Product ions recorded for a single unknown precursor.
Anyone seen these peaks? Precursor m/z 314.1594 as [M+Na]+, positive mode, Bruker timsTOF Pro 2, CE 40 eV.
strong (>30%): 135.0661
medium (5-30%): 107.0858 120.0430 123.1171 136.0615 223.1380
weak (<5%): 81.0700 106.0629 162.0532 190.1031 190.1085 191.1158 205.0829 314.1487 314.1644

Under [M+Na]+, neutral M equals 314.1594 - 22.9892 = 291.1702 Da.
For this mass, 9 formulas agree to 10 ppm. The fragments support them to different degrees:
C14H21N5O2 +2.2 ppm, 98%
C12H26N3O3P -3.4 ppm, 95%
C14H29NOS2 +3.9 ppm, 81%
C13H26ClN3O2 -4.0 ppm, 88%
C13H25NO6 +6.8 ppm, 88%
Looks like C14H21N5O2 is the answer: fragments fit, +2.2 ppm, RDBE 7.
The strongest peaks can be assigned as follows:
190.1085 C9H12N5+, loss of C5H9NaO2
162.0532 C7H9NNaO2+, loss of C7H12N4
136.0615 C5H6N5+, loss of C9H15NaO2
135.0661 C6H7N4+, loss of C8H14NNaO2
120.0430 C5H7NNaO+, loss of C9H14N4O
Verdict: c1cn(CC2CCCN2C(=O)CN2CCCCC2=O)nn1 (formula C14H21N5O2).
